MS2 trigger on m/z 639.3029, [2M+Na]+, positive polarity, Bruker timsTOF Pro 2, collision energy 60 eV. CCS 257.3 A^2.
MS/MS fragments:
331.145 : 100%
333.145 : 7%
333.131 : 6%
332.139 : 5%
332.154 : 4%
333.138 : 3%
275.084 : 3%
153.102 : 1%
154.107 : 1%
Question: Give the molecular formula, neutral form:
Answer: C16H24N2O2S
Question: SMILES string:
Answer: Cc1cccc(CSCC(=O)NCC(=O)NC(C)(C)C)c1
Question: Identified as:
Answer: N-tert-butyl-2-(2-{[(3-methylphenyl)methyl]sulfanyl}acetamido)acetamide
